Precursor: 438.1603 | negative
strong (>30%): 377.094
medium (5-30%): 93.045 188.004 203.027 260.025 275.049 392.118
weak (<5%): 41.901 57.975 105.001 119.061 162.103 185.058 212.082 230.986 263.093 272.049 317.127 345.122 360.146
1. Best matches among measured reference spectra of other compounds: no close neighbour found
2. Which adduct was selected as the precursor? [M-H]-
3. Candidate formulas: C22H25N5O3S (-0.5 ppm), C20H27FN3O5P (+0.8 ppm), C23H18FN9 (+1.5 ppm), C20H30ClF3NO2P (+4.8 ppm); 91 CHNOPSFCl formulas within 5 ppm
4. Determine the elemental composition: C22H25N5O3S
5. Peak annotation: 392.118 C20H18N5O2S-, 275.049 C13H11N2O3S-, 203.027 C10H7N2OS-
6. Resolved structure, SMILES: CCOC(=O)c1[nH]c2ccc(OC)cc2c1NC(=S)N1CCN(c2ccccn2)CC1
7. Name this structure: ETHYL 5-METHOXY-3-{[4-(PYRIDIN-2-YL)PIPERAZINE-1-CARBOTHIOYL]AMINO}-1H-INDOLE-2-CARBOXYLATE
8. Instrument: Orbitrap ID-X
9. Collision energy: 45% (normalized)
